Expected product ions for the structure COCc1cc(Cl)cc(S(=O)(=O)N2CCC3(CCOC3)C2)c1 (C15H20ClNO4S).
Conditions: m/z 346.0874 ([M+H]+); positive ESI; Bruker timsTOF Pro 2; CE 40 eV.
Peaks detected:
5-30%: 82.0654 [C5H8N+] 95.0494 [C6H7O+] 97.0653 [C6H9O+] 126.0927 [C7H12NO+] 149.1084 | 30-100%: 91.0550 [C7H7+] 110.0734 [C7H10O+] 123.0005 [C7H4Cl+] 125.0164 [C7H6Cl+] 144.0581 155.0269 [C8H8ClO+] 166.1348
CCS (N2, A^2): 178.6
